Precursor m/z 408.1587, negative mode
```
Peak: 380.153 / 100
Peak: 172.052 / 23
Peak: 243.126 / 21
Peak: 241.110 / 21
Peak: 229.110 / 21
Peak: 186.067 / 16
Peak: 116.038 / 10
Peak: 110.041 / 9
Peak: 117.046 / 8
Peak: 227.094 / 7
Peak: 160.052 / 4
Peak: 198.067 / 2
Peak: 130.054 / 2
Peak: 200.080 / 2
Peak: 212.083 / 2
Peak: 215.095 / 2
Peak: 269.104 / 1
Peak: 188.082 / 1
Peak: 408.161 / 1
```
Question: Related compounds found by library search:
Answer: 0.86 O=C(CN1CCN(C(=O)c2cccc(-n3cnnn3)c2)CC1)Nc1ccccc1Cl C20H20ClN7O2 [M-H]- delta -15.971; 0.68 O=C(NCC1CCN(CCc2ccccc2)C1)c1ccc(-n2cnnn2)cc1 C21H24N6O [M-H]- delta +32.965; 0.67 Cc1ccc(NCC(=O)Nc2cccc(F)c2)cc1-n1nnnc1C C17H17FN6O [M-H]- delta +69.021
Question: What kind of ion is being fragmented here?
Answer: [M-H]-
Question: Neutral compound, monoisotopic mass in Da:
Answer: 409.1663
Question: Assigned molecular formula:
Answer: C20H20FN7O2
Question: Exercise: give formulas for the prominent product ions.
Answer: 229.110 C12H13N4O-; 227.094 C12H11N4O-; 186.067 C10H8N3O-; 117.046 C7H5N2-; 110.041 C6H5FN-
Question: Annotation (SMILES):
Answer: O=C(CN1CCN(C(=O)c2cccc(-n3cnnn3)c2)CC1)Nc1cccc(F)c1
Question: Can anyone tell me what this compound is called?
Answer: N-(3-fluorophenyl)-2-{4-[3-(1H-1,2,3,4-tetrazol-1-yl)benzoyl]piperazin-1-yl}acetamide
Question: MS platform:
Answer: Bruker timsTOF Pro 2
Question: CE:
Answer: stepped 20/40/60 eV
Question: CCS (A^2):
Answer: 194.2
